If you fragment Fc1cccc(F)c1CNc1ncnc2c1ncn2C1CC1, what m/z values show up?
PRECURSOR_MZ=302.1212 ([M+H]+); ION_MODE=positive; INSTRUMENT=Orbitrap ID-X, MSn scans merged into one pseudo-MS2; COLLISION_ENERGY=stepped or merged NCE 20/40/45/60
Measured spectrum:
{"mass_to_charge": [51.0040, 57.0134, 75.0040, 81.0134, 101.0196, 107.0290, 127.0352, 302.1209], "RelativeIntensity": [6, 14, 5, 6, 17, 12, 100, 55], "label": ["", "", "", "", "", "C7H4F+", "C7H5F2+", "C15H14F2N5+"]}
